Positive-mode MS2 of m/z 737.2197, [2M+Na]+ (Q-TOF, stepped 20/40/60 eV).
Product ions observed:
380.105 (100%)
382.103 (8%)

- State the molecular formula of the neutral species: C18H19N3O3S
